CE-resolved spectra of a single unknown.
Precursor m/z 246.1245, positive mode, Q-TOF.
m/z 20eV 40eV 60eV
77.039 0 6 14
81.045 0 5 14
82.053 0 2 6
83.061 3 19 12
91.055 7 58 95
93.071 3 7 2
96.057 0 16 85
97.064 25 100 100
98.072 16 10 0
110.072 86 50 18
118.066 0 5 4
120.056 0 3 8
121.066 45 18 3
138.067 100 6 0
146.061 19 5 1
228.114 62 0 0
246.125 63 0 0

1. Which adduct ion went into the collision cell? [M+H]+
2. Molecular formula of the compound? C13H15N3O2
3. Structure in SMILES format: C(Oc1cccc(C)c1)C(=O)Nc1cc(C)n[nH]1
